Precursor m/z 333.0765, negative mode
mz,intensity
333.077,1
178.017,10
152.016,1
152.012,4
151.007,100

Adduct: [M-H]-
Candidate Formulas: C15H15ClN4O3 (+1.5 ppm), C21H18S2 (-3.6 ppm), C13H14ClF3N4O (+8.8 ppm), C12H14F3N4O2P (+9.4 ppm), C11H16F5N2O2P (-9.5 ppm); 98 CHNOPSFCl formulas within 10 ppm
Formula: C15H15ClN4O3
Smiles: COC(=O)C1(CNC(=O)c2cc(Cl)ccc2-n2cncn2)CC1
Instrument: Bruker timsTOF Pro 2
Collision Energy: 20 eV
Ccs: 178.6
